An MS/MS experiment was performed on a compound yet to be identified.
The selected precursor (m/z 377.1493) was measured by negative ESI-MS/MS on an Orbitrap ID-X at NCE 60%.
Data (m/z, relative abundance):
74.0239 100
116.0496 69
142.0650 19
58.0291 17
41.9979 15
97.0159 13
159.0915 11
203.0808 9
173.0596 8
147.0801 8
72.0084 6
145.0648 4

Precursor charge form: [M-H]-. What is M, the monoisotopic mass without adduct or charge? 378.1580. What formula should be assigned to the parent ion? C22H21N2O4-. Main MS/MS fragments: 142.0650 C10H8N-; 116.0496 C8H6N-; 74.0239 C2H4NO2-. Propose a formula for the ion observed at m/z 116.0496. C8H6N-. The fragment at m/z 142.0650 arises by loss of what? C12H13NO4. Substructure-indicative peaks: 74.0239 = glycinate; 41.9979 = cyanate. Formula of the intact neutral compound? C22H22N2O4. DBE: 13. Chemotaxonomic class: Organic acids and derivatives > Carboxylic acids and derivatives. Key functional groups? carboxylic acid; amide; benzene ring; indole. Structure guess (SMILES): O=C(CCc1ccc2c(c1)CCO2)NC(Cc1c[nH]c2ccccc12)C(=O)O.
